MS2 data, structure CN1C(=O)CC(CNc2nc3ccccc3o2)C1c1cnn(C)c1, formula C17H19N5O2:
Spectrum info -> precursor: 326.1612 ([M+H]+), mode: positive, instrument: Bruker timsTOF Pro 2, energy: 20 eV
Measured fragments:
1) (110.061, 22) (C6H8NO+)
2) (147.057, 45) (C8H7N2O+)
3) (149.072, 17) (C8H9N2O+)
4) (161.072, 8) (C9H9N2O+)
5) (180.114, 87) (C9H14N3O+)
6) (192.114, 100) (C10H14N3O+)
7) (295.120, 19) (C16H15N4O2+)
8) (326.161, 48) (C17H20N5O2+)
Ion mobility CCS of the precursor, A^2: 178.0
